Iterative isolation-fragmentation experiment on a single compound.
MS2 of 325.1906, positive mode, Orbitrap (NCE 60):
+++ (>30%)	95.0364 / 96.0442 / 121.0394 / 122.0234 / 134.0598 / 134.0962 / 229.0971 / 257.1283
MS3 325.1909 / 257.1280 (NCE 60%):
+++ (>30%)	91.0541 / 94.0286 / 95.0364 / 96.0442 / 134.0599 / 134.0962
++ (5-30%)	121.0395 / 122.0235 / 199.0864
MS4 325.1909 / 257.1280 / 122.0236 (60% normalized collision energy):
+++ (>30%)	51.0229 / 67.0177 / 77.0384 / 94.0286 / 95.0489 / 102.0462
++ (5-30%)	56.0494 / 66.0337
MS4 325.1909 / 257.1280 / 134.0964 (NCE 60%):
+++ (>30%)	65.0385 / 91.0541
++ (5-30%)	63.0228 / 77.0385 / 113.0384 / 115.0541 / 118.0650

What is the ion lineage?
C20H25N2O2+, minus C5H8 gives C15H17N2O2+, minus C9H13N gives C6H4NO2+
C20H25N2O2+, minus C5H8 gives C15H17N2O2+, minus C6H5NO2 gives C9H12N+
Adduct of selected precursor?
[M+H]+
Provide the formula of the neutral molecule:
C20H24N2O2
SMILES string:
C1CCC(Oc2cc(C(=O)N(CC)c3ccccc3C)ccn2)C1
